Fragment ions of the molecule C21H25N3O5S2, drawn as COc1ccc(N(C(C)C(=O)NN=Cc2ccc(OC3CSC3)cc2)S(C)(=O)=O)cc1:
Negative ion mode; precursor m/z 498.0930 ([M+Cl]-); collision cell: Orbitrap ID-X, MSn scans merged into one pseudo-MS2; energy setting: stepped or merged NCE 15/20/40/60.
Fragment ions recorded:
# S [> 30 %]
78.986,254.049,462.116
# M [5–30 %]
60.975,63.962,118.030,120.045,133.041,134.048,178.074,185.015,190.087,193.098,200.038,239.025,384.139
